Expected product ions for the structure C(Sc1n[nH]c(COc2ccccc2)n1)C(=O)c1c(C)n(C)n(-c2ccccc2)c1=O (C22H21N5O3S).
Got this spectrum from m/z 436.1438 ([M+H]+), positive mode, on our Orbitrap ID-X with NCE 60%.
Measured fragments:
56.049 24 | 106.065 26 | 171.092 46 [C11H11N2+] | 189.102 100 [C11H13N2O+] | 201.102 34 [C12H13N2O+] | 213.102 18 [C13H13N2O+] | 229.097 26 [C13H13N2O2+] | 233.074 14 [C12H13N2OS+]
